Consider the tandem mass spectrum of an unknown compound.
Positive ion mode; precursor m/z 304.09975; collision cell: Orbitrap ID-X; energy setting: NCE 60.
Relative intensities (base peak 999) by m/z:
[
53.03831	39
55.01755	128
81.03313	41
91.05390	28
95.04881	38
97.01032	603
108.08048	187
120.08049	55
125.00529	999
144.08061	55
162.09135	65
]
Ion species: [M+H]+
What's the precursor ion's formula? C16H18NO3S+
What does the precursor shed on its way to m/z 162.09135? C6H6O2S
Give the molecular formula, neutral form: C16H17NO3S
double_bond_equivalents: 9
Notes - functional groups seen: amide; benzene ring
Annotation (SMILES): c1ccc(NC(=O)CCS(=O)(=O)c2ccccc2)c(C)c1
